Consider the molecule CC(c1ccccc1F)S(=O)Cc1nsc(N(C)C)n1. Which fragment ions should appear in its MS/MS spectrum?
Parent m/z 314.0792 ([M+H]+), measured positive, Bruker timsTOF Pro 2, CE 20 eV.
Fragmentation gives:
strong (>30%): 123.0612 192.0266
medium (5-30%): 143.0520 174.0163 194.0226
weak (<5%): 103.0546 314.0777
